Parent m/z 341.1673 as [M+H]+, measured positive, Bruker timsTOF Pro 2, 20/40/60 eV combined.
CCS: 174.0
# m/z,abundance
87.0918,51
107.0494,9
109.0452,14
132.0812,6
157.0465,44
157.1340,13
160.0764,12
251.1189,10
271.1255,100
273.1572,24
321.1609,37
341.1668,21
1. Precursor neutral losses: FH (hydrogen fluoride) to 321.1609
2. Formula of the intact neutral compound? C17H22F2N2O3
3. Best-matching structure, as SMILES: CC(C)C(=O)N1CCN(C(=O)Cc2cccc(OC(F)F)c2)CC1
